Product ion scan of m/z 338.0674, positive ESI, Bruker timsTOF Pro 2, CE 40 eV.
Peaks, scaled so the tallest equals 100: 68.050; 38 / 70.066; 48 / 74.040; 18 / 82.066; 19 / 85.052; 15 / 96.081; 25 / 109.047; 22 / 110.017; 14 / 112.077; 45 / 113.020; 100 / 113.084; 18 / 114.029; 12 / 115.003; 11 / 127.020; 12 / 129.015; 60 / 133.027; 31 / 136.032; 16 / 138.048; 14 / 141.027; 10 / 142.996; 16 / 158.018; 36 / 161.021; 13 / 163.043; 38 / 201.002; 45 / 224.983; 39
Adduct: [M+H]+
Formula: C13H14F3NO4S
Groups: sulfonamide, benzene ring, morpholine, aryl fluoride
Smiles: C1CN(S(=O)(=O)c2cc(F)ccc2OC(F)F)C2(CC2)CO1
